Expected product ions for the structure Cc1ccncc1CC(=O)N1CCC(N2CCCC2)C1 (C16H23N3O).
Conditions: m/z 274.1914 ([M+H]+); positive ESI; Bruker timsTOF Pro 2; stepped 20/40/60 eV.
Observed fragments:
peaks <- data.frame(mzs = c(77.039, 106.066, 113.108, 134.060, 141.139, 203.118, 274.192),
  intensities = c(8, 44, 16, 100, 81, 16, 39),
  annotation = c("C6H5+", "C7H8N+", "C6H13N2+", "C8H8NO+", "C8H17N2+", "C12H15N2O+", "C16H24N3O+"))
